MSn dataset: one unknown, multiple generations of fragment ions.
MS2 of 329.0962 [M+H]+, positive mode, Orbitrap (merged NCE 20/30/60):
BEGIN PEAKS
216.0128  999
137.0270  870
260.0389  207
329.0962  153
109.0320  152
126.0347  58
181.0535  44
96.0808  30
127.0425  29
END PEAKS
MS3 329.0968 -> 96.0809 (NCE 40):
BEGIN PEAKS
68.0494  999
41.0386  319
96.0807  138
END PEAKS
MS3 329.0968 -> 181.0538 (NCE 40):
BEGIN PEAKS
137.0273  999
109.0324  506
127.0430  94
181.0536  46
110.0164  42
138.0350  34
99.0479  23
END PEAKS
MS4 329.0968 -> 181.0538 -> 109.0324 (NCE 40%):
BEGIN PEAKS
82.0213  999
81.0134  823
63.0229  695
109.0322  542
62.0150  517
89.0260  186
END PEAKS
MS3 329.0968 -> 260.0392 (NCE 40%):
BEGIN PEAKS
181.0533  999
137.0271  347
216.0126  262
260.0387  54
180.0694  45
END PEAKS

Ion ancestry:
C14H18FN2O4S+ -(C8H8FNO4S)-> C6H10N+
C14H18FN2O4S+ -(C4H7N)-> C10H11FNO4S+
Formula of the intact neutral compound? C14H17FN2O4S
Proper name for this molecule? N-(2-fluoro-5-{7-oxa-4-azaspiro[2.5]octane-4-carbonyl}phenyl)methanesulfonamide
Elucidated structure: CS(=O)(=O)Nc1cc(C(=O)N2CCOCC23CC3)ccc1F
